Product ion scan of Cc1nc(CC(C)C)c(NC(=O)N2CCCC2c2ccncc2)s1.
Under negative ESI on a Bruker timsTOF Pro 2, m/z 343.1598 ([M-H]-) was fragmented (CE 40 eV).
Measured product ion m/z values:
{"masses": [78.0341,117.0455,119.0608,125.0173,133.0772,143.0610,145.0774,147.0920,167.0643,168.0721,169.0798,343.1585],
 "heights": [610,56,753,470,73,164,1000,74,73,245,79,108]}
CCS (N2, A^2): 187.1
